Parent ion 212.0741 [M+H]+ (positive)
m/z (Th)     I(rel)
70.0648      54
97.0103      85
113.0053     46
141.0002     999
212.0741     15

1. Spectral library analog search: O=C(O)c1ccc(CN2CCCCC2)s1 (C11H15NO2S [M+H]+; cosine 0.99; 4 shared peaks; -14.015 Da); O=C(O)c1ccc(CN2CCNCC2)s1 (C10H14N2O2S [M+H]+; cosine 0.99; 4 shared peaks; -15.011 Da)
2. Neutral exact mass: 211.0667
3. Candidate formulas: C10H13NO2S (+0.6 ppm), C8H7F2N5 (-0.6 ppm), C5H14ClN5S (+4.6 ppm), C7H14FNO3S (-4.8 ppm)
4. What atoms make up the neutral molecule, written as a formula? C10H13NO2S
5. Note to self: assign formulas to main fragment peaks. 141.0002 C6H5O2S+; 97.0103 C5H5S+; 70.0648 C4H8N+
6. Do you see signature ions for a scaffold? 70.0648 = pyrrolinium (proline/pyrrolidine immonium)
7. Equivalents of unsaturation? 5
8. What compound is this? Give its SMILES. O=C(O)c1ccc(CN2CCCC2)s1
9. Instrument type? Orbitrap ID-X
10. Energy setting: 30% (normalized)
